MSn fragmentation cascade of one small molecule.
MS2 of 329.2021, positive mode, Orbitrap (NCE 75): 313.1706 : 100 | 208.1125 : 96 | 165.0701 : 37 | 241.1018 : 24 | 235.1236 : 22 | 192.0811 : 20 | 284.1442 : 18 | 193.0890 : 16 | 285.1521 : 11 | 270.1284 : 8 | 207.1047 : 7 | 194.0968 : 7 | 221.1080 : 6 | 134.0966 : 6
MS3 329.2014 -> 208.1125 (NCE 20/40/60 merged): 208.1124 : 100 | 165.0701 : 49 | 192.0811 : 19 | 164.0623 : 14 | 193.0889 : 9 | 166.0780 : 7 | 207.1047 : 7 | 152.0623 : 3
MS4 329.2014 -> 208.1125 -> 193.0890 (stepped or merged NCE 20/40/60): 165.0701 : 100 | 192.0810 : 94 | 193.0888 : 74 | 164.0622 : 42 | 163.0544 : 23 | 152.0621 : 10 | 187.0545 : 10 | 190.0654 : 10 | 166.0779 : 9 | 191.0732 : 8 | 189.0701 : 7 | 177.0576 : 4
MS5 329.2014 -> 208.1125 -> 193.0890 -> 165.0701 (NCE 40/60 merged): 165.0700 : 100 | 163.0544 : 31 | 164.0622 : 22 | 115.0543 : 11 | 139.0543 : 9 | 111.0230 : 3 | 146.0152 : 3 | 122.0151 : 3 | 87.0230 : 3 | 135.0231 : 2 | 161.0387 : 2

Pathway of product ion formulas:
C23H25N2+ -(C8H11N)-> C15H14N+ -(CH3)-> C14H11N+ -(CH2N)-> C13H9+
Adduct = [M]+
Formula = C23H25N2+
Class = Benzenoids > Benzene and substituted derivatives > Diphenylmethanes
Name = Malachite green cation
Smiles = CN(C)c1ccc(C(=C2C=CC(=[N+](C)C)C=C2)c2ccccc2)cc1
